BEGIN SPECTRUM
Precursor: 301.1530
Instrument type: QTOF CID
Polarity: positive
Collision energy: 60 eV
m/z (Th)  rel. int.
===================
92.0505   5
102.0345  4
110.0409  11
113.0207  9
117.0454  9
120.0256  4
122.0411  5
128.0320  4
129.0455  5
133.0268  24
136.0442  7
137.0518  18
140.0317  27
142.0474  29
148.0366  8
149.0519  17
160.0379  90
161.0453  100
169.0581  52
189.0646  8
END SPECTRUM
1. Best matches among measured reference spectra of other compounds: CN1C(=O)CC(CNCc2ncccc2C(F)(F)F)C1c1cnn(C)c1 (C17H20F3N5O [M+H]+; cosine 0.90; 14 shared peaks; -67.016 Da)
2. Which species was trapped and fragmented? [M+H]+
3. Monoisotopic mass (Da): 300.1449
4. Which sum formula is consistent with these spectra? C15H19F3N2O
5. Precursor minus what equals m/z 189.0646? C7H12O
6. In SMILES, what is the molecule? OC1CCN(Cc2ncccc2C(F)(F)F)C12CCCC2
